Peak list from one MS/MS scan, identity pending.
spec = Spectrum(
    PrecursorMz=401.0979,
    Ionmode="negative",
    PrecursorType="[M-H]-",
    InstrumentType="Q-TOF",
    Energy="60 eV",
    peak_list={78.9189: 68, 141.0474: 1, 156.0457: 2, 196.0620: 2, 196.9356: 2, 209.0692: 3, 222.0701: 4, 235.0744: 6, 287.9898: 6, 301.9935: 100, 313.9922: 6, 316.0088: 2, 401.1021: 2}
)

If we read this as [M-H]-, the neutral should be 401.0979 + 1.0073 = 402.1052 Da.
Allowing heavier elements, C19H23BrN4O fits at -0.9 ppm (RDBE 10).
Observed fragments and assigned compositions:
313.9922 C14H9BrN3O-, loss of C5H13N
301.9935 C13H9BrN3O-, loss of C6H13N
287.9898 C13H9BrN2O-, loss of C6H13N2
235.0744 C14H9N3O-, loss of C5H13BrN
78.9189 Br-, loss of C19H22N4O; bromide
Hence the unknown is CC(C)N1CCN(c2ccc(C(=O)Nc3cncc(Br)c3)cc2)CC1, corresponding to C19H23BrN4O.
